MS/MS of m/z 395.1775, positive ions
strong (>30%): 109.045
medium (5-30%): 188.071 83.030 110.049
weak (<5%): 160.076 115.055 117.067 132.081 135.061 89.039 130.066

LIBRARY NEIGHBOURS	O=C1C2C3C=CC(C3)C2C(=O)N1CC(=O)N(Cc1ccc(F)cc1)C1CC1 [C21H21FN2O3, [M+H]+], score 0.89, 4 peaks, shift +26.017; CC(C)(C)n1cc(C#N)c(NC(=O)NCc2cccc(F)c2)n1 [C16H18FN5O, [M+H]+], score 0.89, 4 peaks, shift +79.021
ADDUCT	[M+H]+
CANDIDATE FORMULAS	C14H25F2N6O3P (+2.1 ppm), C23H23FN2O3 (+2.4 ppm), C16H20F2N8O2 (+6.3 ppm), C18H32ClO5P (+6.7 ppm), C15H30F3O6P (-7.6 ppm); 108 CHNOPSFCl formulas within 10 ppm
FORMULA	C23H23FN2O3
PRECURSOR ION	C23H24FN2O3+
SMILES	COc1cccc2c(=O)c(C)c(C(=O)NC(c3ccc(F)cc3)C3CCC3)[nH]c12
NAME	N-[cyclobutyl(4-fluorophenyl)methyl]-8-methoxy-3-methyl-4-oxo-1,4-dihydroquinoline-2-carboxamide
INSTRUMENT	Bruker timsTOF Pro 2
COLLISION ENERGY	60 eV
CCS	198.3
